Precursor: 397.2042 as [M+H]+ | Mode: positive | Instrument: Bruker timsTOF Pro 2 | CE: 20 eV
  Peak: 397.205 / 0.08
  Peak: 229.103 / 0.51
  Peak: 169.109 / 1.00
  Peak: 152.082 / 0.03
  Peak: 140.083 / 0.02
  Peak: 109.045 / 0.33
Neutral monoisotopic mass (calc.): 396.1962. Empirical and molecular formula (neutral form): C22H25FN4O2. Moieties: secondary amine, benzene ring, aryl fluoride. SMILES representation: CC(NCc1nnc2n1CCOCC2)c1ccc(OCc2ccc(F)cc2)cc1.
